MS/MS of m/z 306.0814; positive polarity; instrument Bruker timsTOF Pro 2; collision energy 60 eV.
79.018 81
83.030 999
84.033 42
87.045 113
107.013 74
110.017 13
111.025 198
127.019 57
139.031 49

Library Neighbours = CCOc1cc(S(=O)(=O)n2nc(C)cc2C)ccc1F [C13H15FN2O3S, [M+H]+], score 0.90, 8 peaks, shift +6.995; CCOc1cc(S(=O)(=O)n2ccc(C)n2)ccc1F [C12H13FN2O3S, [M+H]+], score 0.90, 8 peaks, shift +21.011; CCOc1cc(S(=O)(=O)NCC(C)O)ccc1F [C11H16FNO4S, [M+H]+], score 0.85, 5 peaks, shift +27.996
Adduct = [M+H]+
Neutral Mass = 305.0733
Formula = C12H16FNO5S
Fragments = 111.025 C6H4FO+, 87.045 C4H7O2+, 83.030 C5H4F+
Rdbe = 5
Smiles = CN(C)S(=O)(=O)c1ccc(OCCCC(=O)O)c(F)c1
